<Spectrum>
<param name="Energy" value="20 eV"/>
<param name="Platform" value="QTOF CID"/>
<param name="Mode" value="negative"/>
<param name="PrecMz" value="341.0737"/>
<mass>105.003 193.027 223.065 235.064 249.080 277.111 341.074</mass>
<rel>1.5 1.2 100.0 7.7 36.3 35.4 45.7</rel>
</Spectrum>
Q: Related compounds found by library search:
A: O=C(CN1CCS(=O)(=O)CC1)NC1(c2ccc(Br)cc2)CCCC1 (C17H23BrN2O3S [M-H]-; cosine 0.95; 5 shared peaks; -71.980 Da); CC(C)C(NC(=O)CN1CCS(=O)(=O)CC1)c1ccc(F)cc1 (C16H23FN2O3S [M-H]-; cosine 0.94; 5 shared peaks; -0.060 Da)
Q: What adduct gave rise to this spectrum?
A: [M-H]-
Q: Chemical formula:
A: C15H19ClN2O3S
Q: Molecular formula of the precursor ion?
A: C15H18ClN2O3S-
Q: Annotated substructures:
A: amide, sulfone, tertiary amine, benzene ring, aryl chloride
Q: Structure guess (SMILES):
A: O=C(CN1CCS(=O)(=O)CC1)NC1(c2cccc(Cl)c2)CC1
